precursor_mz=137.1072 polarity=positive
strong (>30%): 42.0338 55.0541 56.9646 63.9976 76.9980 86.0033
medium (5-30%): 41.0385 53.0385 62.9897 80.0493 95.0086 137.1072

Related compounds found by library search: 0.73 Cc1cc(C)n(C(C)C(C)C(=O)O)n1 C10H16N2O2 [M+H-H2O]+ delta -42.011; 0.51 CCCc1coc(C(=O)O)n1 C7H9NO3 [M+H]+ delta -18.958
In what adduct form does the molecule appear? [M+H]+
Chemical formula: C8H12N2
Which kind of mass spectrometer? Orbitrap ID-X
Which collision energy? NCE 60%
